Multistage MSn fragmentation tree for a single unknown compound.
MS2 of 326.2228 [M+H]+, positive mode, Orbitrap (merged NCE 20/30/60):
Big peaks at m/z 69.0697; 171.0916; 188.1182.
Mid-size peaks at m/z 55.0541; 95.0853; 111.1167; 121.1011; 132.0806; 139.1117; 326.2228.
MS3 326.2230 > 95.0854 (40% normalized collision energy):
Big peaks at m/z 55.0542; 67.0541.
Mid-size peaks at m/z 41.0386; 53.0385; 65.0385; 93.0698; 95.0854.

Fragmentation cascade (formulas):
C20H28N3O+ -(C13H17N3O)-> C7H11+
Formula: C20H27N3O
Smiles: C1(C#N)(c2ccccn2)CCN(C(=O)CC2CCCCC2C)CC1
